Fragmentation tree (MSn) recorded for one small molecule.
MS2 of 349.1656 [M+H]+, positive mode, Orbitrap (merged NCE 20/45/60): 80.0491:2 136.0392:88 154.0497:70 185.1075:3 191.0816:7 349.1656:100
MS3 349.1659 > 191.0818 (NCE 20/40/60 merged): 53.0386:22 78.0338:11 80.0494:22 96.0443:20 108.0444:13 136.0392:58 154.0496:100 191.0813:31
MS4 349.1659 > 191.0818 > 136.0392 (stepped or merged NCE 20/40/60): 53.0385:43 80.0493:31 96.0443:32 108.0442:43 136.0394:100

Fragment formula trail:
C20H21N4O2+ -(C10H10N2)-> C10H11N2O2+ -(C3H5N)-> C7H6NO2+
FORMULA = C20H20N4O2
SMILES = Cn1cccc(C(=O)N2CC(n3c(C4CC4)nc4ccccc43)C2)c1=O
